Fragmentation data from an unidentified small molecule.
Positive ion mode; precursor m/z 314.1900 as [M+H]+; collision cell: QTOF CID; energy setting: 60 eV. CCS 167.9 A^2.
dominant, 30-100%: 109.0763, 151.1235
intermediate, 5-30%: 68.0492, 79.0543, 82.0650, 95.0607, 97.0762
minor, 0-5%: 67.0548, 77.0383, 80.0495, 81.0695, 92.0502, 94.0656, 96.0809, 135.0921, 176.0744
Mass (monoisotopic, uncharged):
313.1824
Deduce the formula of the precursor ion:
C15H28N3O2S+
Assign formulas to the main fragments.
151.1235 C9H15N2+; 135.0921 C8H11N2+; 109.0763 C6H9N2+; 97.0762 C5H9N2+; 95.0607 C5H7N2+; 82.0650 C5H8N+; 79.0543 C6H7+; 68.0492 C4H6N+
State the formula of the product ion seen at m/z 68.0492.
C4H6N+
Neutral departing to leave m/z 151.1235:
C6H13NO2S
What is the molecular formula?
C15H27N3O2S
Compute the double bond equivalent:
4
Functional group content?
secondary amine; pyrazole
Structure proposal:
Cc1cc(C)n(CC(C)CNC2CCCC2S(C)(=O)=O)n1
